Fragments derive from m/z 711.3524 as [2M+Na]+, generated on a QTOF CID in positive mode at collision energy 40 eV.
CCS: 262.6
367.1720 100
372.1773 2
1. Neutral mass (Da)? 344.1824
2. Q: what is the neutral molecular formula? C16H23F3N4O
3. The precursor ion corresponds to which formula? C32H46F6N8NaO2+
4. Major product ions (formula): 367.1720 C16H23F3N4NaO+
